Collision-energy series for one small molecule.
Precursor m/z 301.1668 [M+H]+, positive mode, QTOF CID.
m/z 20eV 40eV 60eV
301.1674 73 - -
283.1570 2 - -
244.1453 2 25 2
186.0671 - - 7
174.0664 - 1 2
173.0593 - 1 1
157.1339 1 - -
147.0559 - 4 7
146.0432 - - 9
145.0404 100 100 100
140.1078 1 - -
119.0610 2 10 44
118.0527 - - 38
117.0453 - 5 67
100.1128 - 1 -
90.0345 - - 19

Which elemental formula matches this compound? C16H20N4O2. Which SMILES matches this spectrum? N(C(=O)c1c[nH]c2ncccc12)C1C(=O)NCC1(CC)CC. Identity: N-(4,4-diethyl-2-oxopyrrolidin-3-yl)-1H-pyrrolo[2,3-b]pyridine-3-carboxamide.
